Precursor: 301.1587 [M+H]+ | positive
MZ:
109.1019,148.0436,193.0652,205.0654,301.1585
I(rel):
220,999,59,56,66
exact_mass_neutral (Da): 300.1508
Possible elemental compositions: C14H24N2O3S (+2.2 ppm), C11H23ClF2N4O (-4.7 ppm), C12H21FN6S (-6.1 ppm), C14H21FN2O4 (+9.6 ppm); 28 CHNOPSFCl formulas within 10 ppm
Candidate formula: C14H24N2O3S
Fragmentation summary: 205.0654 C7H13N2O3S+; 148.0436 C5H10NO2S+; 109.1019 C8H13+
rdbe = 4
Connectivity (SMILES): O=C(CN1CCS(=O)(=O)CC1)NCC1(C2CC2)CCC1
Assigned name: N-[(1-cyclopropylcyclobutyl)methyl]-2-(1,1-dioxo-1lambda6-thiomorpholin-4-yl)acetamide
Instrument: Bruker timsTOF Pro 2
Energy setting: 20 eV
CCS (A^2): 179.2
